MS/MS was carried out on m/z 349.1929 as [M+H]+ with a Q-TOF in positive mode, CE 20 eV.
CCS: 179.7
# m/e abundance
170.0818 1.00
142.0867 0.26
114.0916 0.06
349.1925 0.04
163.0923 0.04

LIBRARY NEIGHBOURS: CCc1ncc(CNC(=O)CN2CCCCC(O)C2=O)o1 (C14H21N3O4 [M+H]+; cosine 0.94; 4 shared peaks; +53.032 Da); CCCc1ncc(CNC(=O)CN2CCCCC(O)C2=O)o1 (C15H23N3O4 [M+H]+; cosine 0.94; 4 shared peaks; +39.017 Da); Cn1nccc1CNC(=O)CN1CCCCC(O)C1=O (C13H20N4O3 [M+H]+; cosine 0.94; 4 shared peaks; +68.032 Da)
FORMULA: C19H25FN2O3
PRECURSOR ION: C19H26FN2O3+
SMILES: O=C(CN1CCCCC(O)C1=O)NCC1(Cc2ccc(F)cc2)CC1
